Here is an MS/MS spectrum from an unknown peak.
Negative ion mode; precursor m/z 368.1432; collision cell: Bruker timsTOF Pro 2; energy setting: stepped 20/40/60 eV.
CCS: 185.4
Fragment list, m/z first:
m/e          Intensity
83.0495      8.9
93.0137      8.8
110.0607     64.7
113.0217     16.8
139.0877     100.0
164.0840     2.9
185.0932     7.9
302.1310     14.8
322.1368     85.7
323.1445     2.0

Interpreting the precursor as [M+HCOO]- gives M = 368.1432 - 44.9982, i.e. 323.1450 Da.
formula_candidates=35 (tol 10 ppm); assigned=C16H19F2N3O2; error=+1.4 ppm; rdbe=8
What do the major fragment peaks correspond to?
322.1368 C16H18F2N3O2-, loss of formic acid from the adduct (CH2O2)
302.1310 C16H17FN3O2-, loss of CH3FO2
139.0877 C7H11N2O-, loss of C10H9F2NO3
113.0217 C6H3F2-, loss of C11H17N3O4
110.0607 C6H8NO-, loss of C11H12F2N2O3
93.0137 C6H2F-, loss of C11H18FN3O4
83.0495 C5H7O-, loss of C12H13F2N3O3
Best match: CC(NC(=O)N1CC(NC(=O)C2CC2)C1)c1cccc(F)c1F [C16H19F2N3O2]
